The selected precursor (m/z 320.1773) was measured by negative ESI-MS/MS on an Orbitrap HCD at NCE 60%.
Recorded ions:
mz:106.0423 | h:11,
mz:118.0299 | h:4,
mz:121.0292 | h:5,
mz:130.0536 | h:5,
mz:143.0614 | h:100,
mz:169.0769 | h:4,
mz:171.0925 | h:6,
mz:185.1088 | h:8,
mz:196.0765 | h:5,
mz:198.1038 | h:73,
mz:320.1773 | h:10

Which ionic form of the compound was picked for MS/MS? [M-H]-
Monoisotopic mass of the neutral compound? 321.1841
Which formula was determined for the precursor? C20H22N3O-
What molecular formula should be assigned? C20H23N3O
IHD? 11
Substructures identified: methoxy, tertiary amine, benzene ring, piperidine, imidazole
What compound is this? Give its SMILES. COc1ccc(CN2CCCC(c3nc4ccccc4[nH]3)C2)cc1
